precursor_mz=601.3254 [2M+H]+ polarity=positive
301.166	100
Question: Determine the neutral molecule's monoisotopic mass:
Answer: 300.1586
Question: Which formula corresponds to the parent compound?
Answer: C16H20N4O2
Question: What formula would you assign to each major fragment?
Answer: 301.166 C16H21N4O2+
Question: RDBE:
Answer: 9
Question: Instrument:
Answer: Bruker timsTOF Pro 2
Question: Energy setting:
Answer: 20 eV
Question: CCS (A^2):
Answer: 234.5
